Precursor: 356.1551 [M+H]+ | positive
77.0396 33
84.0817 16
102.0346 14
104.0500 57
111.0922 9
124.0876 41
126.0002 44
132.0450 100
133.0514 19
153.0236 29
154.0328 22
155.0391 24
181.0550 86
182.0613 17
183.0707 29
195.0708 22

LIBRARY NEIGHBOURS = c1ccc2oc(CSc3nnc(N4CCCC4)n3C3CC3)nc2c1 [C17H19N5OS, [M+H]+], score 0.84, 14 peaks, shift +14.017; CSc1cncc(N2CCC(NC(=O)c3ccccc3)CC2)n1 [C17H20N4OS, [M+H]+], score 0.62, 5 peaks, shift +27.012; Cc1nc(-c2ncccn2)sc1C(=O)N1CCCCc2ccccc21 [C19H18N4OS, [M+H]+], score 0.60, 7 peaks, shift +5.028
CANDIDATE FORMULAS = C18H21N5OS (+3.2 ppm), C16H31Cl2NOS (-7.1 ppm), C11H23F5N3O2P (+8.5 ppm), C10H20ClF2N9O (+8.7 ppm); 59 CHNOPSFCl formulas within 10 ppm
FORMULA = C18H21N5OS
FRAGMENTS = 181.0550 C7H9N4S+, 153.0236 C5H5N4S+, 132.0450 C8H6NO+, 104.0500 C7H6N+, 77.0396 C6H5+
SMILES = c1ccc2oc(CSc3nnc(N4CCCCC4)n3C3CC3)nc2c1
NAME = 2-({[4-cyclopropyl-5-(piperidin-1-yl)-4H-1,2,4-triazol-3-yl]sulfanyl}methyl)-1,3-benzoxazole
INSTRUMENT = Bruker timsTOF Pro 2
COLLISION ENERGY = 60 eV
CCS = 185.0
